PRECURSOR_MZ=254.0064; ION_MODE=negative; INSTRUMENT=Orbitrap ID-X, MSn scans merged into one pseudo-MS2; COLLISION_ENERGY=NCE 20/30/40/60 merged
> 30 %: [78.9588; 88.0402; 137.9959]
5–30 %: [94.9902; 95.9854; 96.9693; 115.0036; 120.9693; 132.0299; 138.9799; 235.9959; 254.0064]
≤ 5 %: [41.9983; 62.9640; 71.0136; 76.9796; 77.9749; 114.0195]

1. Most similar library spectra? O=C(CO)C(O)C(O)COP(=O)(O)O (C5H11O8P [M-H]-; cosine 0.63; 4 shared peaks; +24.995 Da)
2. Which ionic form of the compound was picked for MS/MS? [M-H]-
3. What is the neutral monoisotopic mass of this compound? 255.0144
4. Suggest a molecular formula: C6H10NO8P
5. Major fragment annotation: 137.9959 C2H5NO4P-; 88.0402 C3H6NO2-; 78.9588 O3P-
6. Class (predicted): Amino acids, peptides, and analogues
7. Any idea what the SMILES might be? O=C(O)CC(NC(=O)CP(=O)(O)O)C(=O)O
8. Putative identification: Sparfosic acid
9. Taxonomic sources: Arabidopsis thaliana
